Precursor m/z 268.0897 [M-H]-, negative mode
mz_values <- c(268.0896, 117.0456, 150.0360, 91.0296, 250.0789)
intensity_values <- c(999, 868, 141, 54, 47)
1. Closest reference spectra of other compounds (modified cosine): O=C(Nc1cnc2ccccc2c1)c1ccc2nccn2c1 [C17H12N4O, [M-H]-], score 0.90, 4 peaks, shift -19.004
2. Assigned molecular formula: C15H12FN3O
3. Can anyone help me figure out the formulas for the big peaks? 250.0789 C15H9FN3-, 150.0360 C8H5FNO-, 117.0456 C7H5N2-
4. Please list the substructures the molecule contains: amide, benzene ring, pyridine, imidazole, aryl fluoride
5. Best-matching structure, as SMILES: Cc1cc(F)ccc1NC(=O)c1ccc2nccn2c1
6. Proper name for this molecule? N-(4-fluoro-2-methylphenyl)imidazo[1,2-a]pyridine-6-carboxamide
7. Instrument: Bruker timsTOF Pro 2
8. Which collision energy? 20/40/60 eV combined
9. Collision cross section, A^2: 171.3
